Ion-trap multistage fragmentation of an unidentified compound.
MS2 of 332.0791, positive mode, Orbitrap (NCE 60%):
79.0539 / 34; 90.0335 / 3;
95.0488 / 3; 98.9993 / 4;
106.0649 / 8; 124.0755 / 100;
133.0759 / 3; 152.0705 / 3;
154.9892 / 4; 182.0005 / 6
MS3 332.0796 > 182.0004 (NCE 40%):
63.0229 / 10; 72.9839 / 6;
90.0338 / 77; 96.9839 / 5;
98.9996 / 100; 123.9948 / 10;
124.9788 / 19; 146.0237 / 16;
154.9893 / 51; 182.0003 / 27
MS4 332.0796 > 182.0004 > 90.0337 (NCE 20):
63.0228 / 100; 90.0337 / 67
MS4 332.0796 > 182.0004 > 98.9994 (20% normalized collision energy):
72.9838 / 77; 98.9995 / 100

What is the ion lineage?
C16H15ClN3O3+ -(C8H10N2O)-> C8H5ClNO2+ -(C2HClO2)-> C6H4N+
C16H15ClN3O3+ -(C8H10N2O)-> C8H5ClNO2+ -(C3HNO2)-> C5H4Cl+
Adduct	[M+H]+
Formula	C16H14ClN3O3
Smiles	c1(C(=O)NN=Cc2cc3c(cc2Cl)OCO3)ccc(CC)cn1
